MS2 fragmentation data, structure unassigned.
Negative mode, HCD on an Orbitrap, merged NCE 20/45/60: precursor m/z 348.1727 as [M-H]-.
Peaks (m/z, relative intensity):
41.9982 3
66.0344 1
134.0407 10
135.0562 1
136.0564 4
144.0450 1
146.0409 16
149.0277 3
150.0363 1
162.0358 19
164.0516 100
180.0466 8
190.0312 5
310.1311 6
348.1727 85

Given [M-H]-, one obtains M = 348.1727 + 1.0073 = 349.1800 Da.
We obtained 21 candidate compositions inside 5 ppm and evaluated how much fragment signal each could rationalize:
C18H24FN3O3 -0.6 ppm, 94%
C9H26F2N7O3P -0.9 ppm, 86%
C12H25FN7O2P +2.4 ppm, 80%
C11H24FN9OS -2.5 ppm, 79%
C18H24FN3O3 was retained as the molecular formula: -0.6 ppm, RDBE 8, best fragment agreement.
Fragment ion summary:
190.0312 C10H5FNO2-, loss of C8H18N2O
180.0466 C9H7FNO2-, loss of C9H16N2O
164.0516 C9H7FNO-, loss of C9H16N2O2
162.0358 C9H5FNO-, loss of C9H18N2O2
146.0409 C9H5FN-, loss of C9H18N2O3
136.0564 C8H7FN-, loss of C10H16N2O3
134.0407 C8H5FN-, loss of C10H18N2O3
Conclusion: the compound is C(=O)(NCCN1CCOC(C)(C)C1)C1CC(=O)Nc2cc(F)ccc21, formula C18H24FN3O3.
